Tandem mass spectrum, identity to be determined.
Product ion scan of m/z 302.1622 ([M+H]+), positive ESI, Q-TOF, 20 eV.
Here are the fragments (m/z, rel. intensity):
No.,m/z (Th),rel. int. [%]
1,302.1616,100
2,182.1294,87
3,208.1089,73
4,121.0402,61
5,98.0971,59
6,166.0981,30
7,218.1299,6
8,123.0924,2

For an [M+H]+ ion, the uncharged species has mass 302.1622 - 1.0073 = 301.1549 Da.
Of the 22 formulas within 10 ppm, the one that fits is C15H19N5O2 (+3.5 ppm, RDBE 9).
The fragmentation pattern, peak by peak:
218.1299 C12H16N3O+, loss of C3H4N2O
208.1089 C10H14N3O2+, loss of C5H6N2
182.1294 C9H16N3O+, loss of C6H4N2O
166.0981 C8H12N3O+, loss of C7H8N2O
121.0402 C6H5N2O+, loss of C9H15N3O
98.0971 C6H12N+, loss of C9H8N4O2
Annotation: Cc1nc(C2CCCCCN2C(=O)Nc2cccnc2)no1, C15H19N5O2
